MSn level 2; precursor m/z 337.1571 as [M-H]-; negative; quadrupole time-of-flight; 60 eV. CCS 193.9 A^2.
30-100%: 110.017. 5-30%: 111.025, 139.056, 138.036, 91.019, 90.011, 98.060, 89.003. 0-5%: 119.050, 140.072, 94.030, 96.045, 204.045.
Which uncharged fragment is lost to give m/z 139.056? C9H14N2O3. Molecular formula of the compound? C17H23FN2O4. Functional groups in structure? amide; alcohol; benzene ring; piperidine; aryl fluoride. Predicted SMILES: O=C(C)N1CCCC(O)(C(=O)NCc2ccc(OCC)c(F)c2)C1.
